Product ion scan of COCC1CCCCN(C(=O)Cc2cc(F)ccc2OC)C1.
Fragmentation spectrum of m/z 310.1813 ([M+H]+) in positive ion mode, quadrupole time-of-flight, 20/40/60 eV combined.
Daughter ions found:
(83.0301,10)
(109.0457,71)
(111.0616,7)
(112.1131,53)
(139.0563,63)
(144.1392,46)
(278.1554,53)
(310.1820,100)
Collision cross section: 168.2
